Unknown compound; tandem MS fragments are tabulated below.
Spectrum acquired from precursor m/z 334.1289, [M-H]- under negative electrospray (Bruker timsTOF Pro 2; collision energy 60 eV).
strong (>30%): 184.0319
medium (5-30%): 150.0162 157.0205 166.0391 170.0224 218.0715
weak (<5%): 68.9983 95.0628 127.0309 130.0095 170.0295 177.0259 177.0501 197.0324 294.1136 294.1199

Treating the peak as [M-H]- leaves a neutral of 334.1289 + 1.0073 = 335.1362 Da.
Mass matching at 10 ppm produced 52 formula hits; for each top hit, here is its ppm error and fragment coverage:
C16H16F3N5 +1.2 ppm, 95%
C10H21N7O4S -4.2 ppm, 91%
C13H25N3O3S2 +7.3 ppm, 91%
The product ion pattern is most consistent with C16H16F3N5 (mass error +1.2 ppm, RDBE 10).
Fragments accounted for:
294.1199 C15H15F3N3-, loss of CN2
170.0224 C8H3F3N-, loss of C8H12N4
157.0205 C9H2FN2-, loss of C7H13F2N3
150.0162 C8H2F2N-, loss of C8H13FN4
130.0095 C8HFN-, loss of C8H14F2N4
The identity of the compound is N#Cc1cc(NCc2nnc3n2CCCCC3)ccc1C(F)(F)F, formula C16H16F3N5.
